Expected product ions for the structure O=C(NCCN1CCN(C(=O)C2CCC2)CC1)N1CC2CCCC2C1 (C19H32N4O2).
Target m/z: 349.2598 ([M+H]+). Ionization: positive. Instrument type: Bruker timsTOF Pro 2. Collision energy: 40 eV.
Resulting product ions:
data = [
    (95.086, 4),
    (112.113, 14),
    (113.072, 3),
    (156.114, 42),
    (181.134, 100),
    (195.113, 3),
    (238.156, 15)
]
CCS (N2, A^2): 196.1
